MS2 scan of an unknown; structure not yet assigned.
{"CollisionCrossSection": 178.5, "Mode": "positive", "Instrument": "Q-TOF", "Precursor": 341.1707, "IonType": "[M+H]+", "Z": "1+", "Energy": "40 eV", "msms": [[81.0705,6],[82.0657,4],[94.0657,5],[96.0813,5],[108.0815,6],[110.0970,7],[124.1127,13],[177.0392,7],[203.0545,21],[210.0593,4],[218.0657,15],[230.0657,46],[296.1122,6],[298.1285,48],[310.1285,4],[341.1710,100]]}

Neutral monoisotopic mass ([M+H]+): 341.1707 - 1.0073 = 340.1634 Da
46 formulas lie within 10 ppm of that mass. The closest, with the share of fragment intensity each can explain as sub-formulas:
C10H25FN8S2 +1.9 ppm, 100%
C10H25N6O5P +3.0 ppm, 98%
C15H19F3N6 +3.2 ppm, 100%
C17H25FN2O2S +4.0 ppm, 100%
C12H26ClFN6S +6.5 ppm, 100%
Equal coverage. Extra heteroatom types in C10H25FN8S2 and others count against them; C15H19F3N6 stands (+3.2 ppm, RDBE 8).
Main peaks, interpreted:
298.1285 C13H15F3N5+, loss of C2H5N
296.1122 C13H13F3N5+, loss of C2H7N
230.0657 C8H7F3N5+, loss of C7H13N
218.0657 C7H7F3N5+, loss of C8H13N
203.0545 C7H6F3N4+, loss of C8H14N2
124.1127 C8H14N+, loss of C7H6F3N5
110.0970 C7H12N+, loss of C8H8F3N5
108.0815 C7H10N+, loss of C8H10F3N5
81.0705 C6H9+, loss of C9H11F3N6
Suggested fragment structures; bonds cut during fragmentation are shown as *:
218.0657 *N(*)c1cc(C)nc2nc(C(F)(F)F)nn12
203.0545 *c1cc(C)nc2nc(C(F)(F)F)nn12
124.1127 *CC1CCN(C)CC1C*
Hence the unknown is n1c(C)cc(N2CC3CCN(C)CC3C2)n2nc(C(F)(F)F)nc12, corresponding to C15H19F3N6.
